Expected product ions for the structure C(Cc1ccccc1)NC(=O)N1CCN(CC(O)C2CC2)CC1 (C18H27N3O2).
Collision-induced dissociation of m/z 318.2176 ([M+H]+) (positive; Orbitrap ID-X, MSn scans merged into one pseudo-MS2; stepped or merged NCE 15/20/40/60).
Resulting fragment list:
42.034:0.03 "C2H4N+"
56.049:0.11 "C3H6N+"
70.065:0.10 "C4H8N+"
84.068:0.03 "C4H8N2+"
97.076:0.04 "C5H9N2+"
98.096:0.04 "C6H12N+"
99.092:0.05 "C5H11N2+"
110.096:0.03 "C7H12N+"
124.112:0.04 "C8H14N+"
153.139:0.46 "C9H17N2+"
171.149:1.00 "C9H19N2O+"
318.218:0.08 "C18H28N3O2+"
